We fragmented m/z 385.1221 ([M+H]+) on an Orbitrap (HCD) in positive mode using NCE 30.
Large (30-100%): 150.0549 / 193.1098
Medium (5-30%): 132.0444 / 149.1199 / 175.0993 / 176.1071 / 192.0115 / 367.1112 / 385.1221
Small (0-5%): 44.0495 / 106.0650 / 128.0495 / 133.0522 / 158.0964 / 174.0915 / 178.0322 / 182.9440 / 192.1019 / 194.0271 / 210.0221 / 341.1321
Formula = C20H20N2O4S
Smiles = CCCCN(c1ccccc1C(=O)O)S(=O)(=O)c1cccc2cccnc12
